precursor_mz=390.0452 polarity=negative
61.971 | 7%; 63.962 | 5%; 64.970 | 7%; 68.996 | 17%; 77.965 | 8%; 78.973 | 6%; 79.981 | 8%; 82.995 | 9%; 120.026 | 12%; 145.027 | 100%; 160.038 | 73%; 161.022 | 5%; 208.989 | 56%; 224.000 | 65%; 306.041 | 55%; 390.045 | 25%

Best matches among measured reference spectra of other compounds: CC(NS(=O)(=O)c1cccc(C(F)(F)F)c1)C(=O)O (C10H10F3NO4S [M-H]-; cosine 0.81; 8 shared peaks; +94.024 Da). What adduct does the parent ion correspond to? [M-H]-. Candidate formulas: C16H16F3NO3S2 (+0.3 ppm), C22H9N5OS (-0.8 ppm), C13H15ClFN5O4S (+1.9 ppm), C18H12ClF2N3O3 (-2.7 ppm), C13H9N7O8 (+3.1 ppm); 96 CHNOPSFCl formulas within 5 ppm. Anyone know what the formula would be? C16H16F3NO3S2. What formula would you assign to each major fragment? 306.041 C12H11F3NO3S-; 224.000 C7H5F3NO2S-; 208.989 C7H4F3O2S-; 145.027 C7H4F3-; 79.981 H2NO2S-; 77.965 NO2S-; 68.996 CF3-; 64.970 HO2S-. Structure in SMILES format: OC(CNS(=O)(=O)c1cccc(C(F)(F)F)c1)(c1cccs1)C1CC1. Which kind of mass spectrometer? Orbitrap ID-X, MSn scans merged into one pseudo-MS2. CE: merged NCE 20/30/40/60.
